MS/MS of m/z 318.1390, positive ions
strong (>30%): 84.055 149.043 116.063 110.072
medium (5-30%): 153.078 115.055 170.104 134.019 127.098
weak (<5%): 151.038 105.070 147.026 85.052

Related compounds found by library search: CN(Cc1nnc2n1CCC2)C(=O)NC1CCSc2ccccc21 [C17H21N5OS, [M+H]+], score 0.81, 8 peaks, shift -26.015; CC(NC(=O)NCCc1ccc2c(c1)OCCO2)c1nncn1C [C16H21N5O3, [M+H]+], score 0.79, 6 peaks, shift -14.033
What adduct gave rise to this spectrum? [M+H]+
Composition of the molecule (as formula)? C15H19N5OS
What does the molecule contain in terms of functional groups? urea, thioether, benzene ring
In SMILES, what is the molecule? S1CCC(NC(=O)NC(C)c2nncn2C)c2ccccc21
Instrument: Bruker timsTOF Pro 2
CE: 40 eV
CCS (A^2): 170.1
